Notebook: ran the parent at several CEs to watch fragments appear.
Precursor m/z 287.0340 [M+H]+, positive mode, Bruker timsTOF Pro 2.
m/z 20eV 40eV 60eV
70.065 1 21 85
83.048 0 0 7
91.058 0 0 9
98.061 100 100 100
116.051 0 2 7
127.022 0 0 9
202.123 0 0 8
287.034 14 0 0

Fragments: 98.061 C5H8NO+; 70.065 C4H8N+
Formula: C12H12Cl2N2O2
Smiles: O=C1CCCC(C(=O)Nc2ccc(Cl)c(Cl)c2)N1
